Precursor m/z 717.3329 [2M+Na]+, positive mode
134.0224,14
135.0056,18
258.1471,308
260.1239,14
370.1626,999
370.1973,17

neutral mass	347.1733
formula	C19H25NO5
fragments	370.1626 C19H25NNaO5+; 258.1471 C14H21NNaO2+
smiles	CCOc1ccc(C2(CNC(=O)C3CC3C(=O)O)CCOCC2)cc1
instrument	Bruker timsTOF Pro 2
collision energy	60 eV
ccs	272.8
